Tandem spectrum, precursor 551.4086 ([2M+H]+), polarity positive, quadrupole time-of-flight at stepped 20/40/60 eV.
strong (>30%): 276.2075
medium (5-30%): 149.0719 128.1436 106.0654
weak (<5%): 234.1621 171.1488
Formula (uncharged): C16H25N3O. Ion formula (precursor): C32H51N6O2+. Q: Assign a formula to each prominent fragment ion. 276.2075 C16H26N3O+; 149.0719 C8H9N2O+; 128.1436 C8H18N+; 106.0654 C7H8N+. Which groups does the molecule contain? urea; pyridine. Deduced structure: CC(C)N(CC1CCC1)C(=O)NCCc1cccnc1.
